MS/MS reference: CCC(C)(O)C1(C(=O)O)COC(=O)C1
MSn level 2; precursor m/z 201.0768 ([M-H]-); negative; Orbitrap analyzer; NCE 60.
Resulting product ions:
strong (>30%): 59.0135 [C2H3O2-] 41.0029 [C2HO-]
medium (5-30%): 111.0449 [C6H7O2-] 71.0499 [C4H7O-] 127.0761 [C7H11O2-] 99.0812 [C6H11O-] 85.0656 [C5H9O-] 101.0605 [C5H9O2-] 83.0499 [C5H7O-] 60.9928
weak (<5%): 95.0500 [C6H7O-] 44.9978 [CHO2-] 43.0186 [C2H3O-] 109.0655 [C7H9O-]
